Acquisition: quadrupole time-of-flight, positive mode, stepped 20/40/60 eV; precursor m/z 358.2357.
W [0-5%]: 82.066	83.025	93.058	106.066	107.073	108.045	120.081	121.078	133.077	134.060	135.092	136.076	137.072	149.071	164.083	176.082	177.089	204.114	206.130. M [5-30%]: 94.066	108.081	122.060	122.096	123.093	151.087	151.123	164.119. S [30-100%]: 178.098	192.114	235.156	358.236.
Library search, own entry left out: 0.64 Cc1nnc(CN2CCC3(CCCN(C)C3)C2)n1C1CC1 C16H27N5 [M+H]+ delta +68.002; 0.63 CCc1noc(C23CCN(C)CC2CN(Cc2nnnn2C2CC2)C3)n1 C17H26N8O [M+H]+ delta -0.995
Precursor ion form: [M+H]+
Neutral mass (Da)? 357.2277
Formulas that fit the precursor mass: C15H28FN7O2 (-1.2 ppm), C18H27N7O (+2.0 ppm), C14H32FN3O6 (+2.5 ppm), C20H36ClNS (+7.6 ppm); 25 CHNOPSFCl formulas within 10 ppm
MolecularFormula: C18H27N7O
SMILES: Cc1noc(C23CCN(C)CC2CN(Cc2nnc(C)n2C2CC2)C3)n1
